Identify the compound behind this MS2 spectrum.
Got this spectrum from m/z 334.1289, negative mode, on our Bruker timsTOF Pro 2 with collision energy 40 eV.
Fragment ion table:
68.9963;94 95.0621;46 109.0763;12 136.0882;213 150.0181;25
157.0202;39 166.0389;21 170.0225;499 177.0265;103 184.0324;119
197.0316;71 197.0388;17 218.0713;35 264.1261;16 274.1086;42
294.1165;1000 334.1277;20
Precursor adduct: [M-H]-. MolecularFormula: C16H16F3N5. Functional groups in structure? aniline nitrogen; nitrile; benzene ring; trifluoromethyl. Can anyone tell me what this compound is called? 5-[({5H,6H,7H,8H,9H-[1,2,4]triazolo[4,3-a]azepin-3-yl}methyl)amino]-2-(trifluoromethyl)benzonitrile. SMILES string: N#Cc1cc(NCc2nnc3n2CCCCC3)ccc1C(F)(F)F.
